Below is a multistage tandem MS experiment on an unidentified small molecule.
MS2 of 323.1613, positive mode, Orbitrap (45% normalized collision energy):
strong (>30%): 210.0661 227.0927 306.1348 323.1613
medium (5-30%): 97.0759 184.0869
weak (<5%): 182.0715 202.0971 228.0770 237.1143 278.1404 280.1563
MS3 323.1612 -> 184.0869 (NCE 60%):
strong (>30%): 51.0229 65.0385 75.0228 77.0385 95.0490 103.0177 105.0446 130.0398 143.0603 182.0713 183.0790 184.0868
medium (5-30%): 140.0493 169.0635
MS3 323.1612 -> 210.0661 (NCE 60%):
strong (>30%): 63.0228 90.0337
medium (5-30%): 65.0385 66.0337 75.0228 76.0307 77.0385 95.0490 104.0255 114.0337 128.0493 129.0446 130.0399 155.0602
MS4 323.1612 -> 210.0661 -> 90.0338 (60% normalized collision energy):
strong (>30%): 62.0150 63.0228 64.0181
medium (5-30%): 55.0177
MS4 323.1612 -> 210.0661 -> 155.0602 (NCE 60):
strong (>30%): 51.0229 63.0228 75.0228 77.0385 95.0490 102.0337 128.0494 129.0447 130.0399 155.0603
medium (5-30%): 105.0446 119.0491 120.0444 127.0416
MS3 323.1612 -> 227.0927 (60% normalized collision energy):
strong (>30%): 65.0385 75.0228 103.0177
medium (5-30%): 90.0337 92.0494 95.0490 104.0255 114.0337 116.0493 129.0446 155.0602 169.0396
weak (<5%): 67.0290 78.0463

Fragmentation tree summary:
C17H19N6O+ -(C6H9N3O)-> C11H10N3+
C17H19N6O+ -(C5H11N3)-> C12H8N3O+ -(C6H4N2O)-> C6H4N+
C17H19N6O+ -(C5H11N3)-> C12H8N3O+ -(C2HNO)-> C10H7N2+
C17H19N6O+ -(C5H8N2)-> C12H11N4O+
adduct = [M+H]+
formula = C17H18N6O
smiles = Cc1cc(Nc2ccc(C(N)=O)cc2)nc(-n2nc(C)cc2C)n1
